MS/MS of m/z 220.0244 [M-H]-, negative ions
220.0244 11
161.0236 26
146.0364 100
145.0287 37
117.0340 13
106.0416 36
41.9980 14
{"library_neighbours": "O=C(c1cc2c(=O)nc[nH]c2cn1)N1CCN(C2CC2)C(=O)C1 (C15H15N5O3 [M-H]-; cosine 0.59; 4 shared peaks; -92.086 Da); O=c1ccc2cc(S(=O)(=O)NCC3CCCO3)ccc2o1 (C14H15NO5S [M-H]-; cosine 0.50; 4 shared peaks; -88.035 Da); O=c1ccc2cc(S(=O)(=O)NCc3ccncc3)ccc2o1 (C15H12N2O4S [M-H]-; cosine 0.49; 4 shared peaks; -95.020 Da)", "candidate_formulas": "C8H9F2NO2S (-2.4 ppm), C5H7F4NO4 (+2.5 ppm), C10H7NO5 (-3.4 ppm), C6H3F4N5 (-3.5 ppm); 6 CHNOPSFCl formulas within 5 ppm", "formula": "C10H7NO5", "precursor_ion": "C10H6NO5-", "fragments": "161.0236 C9H5O3-, 146.0364 C9H6O2-, 145.0287 C9H5O2-, 117.0340 C8H5O-", "class": "Phenylpropanoids and polyketides / Coumarins and derivatives", "smiles": "Cc1cc(=O)oc2c([N+](=O)[O-])c(O)ccc12", "name": "7-Hydroxy-4-methyl-8-nitrocoumarin", "instrument": "Orbitrap ID-X", "collision_energy": "60% (normalized)"}
